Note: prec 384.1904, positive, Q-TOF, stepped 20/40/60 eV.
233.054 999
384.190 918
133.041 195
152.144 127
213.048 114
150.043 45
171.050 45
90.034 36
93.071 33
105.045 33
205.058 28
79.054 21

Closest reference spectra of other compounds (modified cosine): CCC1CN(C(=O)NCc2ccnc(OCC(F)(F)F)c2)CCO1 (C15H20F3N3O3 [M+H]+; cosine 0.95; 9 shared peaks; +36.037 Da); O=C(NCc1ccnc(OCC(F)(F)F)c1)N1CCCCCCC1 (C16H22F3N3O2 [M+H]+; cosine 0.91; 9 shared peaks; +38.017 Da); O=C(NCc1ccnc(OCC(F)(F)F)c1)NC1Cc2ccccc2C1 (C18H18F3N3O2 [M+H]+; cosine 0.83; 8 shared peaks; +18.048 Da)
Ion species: [M+H]+
Possible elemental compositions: C19H24F3N3O2 (+2.8 ppm), C13H27ClFN7O3 (-4.4 ppm), C17H32F2NO2PS (-7.4 ppm), C14H27F2N5O3S (+7.5 ppm), C15H27F2N3O6 (-9.6 ppm); 68 CHNOPSFCl formulas within 10 ppm
Determine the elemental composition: C19H24F3N3O2
Fragment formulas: 233.054 C9H8F3N2O2+; 213.048 C9H7F2N2O2+; 152.144 C10H18N+; 150.043 C7H6N2O2+
What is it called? N-{[2-(2,2,2-trifluoroethoxy)pyridin-4-yl]methyl}-2-azaspiro[5.5]undec-8-ene-2-carboxamide
Proposed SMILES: O=C(NCc1ccnc(OCC(F)(F)F)c1)N1CCCC2(CC=CCC2)C1
